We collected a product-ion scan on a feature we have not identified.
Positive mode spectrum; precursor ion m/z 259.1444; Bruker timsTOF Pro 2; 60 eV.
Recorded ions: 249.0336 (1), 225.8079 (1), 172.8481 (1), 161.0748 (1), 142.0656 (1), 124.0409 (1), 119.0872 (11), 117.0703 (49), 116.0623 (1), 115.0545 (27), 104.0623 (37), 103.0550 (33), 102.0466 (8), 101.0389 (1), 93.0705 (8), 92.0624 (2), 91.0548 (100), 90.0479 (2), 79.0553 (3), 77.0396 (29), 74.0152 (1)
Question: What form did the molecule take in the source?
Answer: [M+H]+
Question: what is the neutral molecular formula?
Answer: C15H18N2O2
Question: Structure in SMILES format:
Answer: CCc1ccccc1CNC(=O)c1nc(C)oc1C
Question: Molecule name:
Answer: N-[(2-ethylphenyl)methyl]-2,5-dimethyl-1,3-oxazole-4-carboxamide
